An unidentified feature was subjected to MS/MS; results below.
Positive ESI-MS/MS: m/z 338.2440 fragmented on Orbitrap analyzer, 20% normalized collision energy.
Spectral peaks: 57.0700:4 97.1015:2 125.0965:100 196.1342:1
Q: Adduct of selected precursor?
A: [M+H]+
Q: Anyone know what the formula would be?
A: C18H31N3O3
Q: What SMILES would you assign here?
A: CC1(C)C(C(=O)N(C)Cc2nc(C(C)OCC(C)C)no2)C1(C)C
